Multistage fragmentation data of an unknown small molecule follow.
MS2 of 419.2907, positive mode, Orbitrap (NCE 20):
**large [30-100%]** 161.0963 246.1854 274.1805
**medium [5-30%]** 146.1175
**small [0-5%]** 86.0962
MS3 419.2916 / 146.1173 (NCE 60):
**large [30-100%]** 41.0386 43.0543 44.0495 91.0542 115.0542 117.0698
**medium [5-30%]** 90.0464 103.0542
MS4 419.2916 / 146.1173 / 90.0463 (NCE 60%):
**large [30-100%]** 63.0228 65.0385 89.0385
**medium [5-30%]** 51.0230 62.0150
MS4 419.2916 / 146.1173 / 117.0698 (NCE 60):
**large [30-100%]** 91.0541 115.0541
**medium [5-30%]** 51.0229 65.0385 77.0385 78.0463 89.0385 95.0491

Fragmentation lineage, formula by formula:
C24H39N2O4+, minus C17H23NO2 gives C7H16NO2+
Adduct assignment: [M+H]+. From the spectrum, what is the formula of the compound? C24H38N2O4. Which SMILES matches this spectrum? COC(=O)C(CC(C)C)NC(=O)C(CC(C)C)NC(=O)c1ccc(C(C)(C)C)cc1.
